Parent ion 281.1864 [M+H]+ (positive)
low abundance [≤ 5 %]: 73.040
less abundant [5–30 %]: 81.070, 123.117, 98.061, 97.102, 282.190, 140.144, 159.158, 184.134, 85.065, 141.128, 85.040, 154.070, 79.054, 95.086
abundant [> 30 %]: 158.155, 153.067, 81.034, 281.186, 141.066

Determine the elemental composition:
C15H24N2O3
Assign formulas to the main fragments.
158.155 C9H20NO+, 153.067 C7H9N2O2+, 81.034 C5H5O+
The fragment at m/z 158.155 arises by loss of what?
C6H5NO2
Any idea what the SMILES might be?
c1occc1CNC(=O)NCC1CCOC1C(C)(C)C
Instrument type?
Bruker timsTOF Pro 2
Energy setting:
stepped 20/40/60 eV
CCS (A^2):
165.9
